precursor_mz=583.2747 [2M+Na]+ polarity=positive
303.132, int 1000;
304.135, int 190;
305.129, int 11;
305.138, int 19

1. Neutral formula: C14H20N2O4
2. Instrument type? Bruker timsTOF Pro 2
3. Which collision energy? 60 eV
4. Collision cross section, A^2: 224.6
